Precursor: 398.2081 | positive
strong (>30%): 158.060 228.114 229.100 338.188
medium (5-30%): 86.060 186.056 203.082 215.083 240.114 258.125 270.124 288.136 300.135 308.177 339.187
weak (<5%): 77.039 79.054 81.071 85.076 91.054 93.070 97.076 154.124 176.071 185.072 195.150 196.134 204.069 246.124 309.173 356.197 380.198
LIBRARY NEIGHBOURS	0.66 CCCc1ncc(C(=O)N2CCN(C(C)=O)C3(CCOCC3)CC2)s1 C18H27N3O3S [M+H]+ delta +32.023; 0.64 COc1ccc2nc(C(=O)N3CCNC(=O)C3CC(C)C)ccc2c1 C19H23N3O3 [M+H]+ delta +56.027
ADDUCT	[M+H]+
FORMULA	C22H27N3O4
RDBE	11
SMILES	COc1ccc2nc(C(=O)N3CCN(C(C)=O)C4(CCOCC4)CC3)ccc2c1
INSTRUMENT	Bruker timsTOF Pro 2
COLLISION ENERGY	40 eV
CCS	191.9
